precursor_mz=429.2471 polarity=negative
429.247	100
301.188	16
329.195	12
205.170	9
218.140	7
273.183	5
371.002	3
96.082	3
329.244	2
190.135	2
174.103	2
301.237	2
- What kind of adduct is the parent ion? [M-H]-
- exact_mass_neutral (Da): 430.2553
- Based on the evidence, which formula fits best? C19H30N10O2
- Identify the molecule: BTTAA
- Proposed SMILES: CC(C)(C)n1cc(CN(Cc2cn(CC(=O)O)nn2)Cc2cn(C(C)(C)C)nn2)nn1
- Instrument: Orbitrap ID-X
- Collision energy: 20% (normalized)
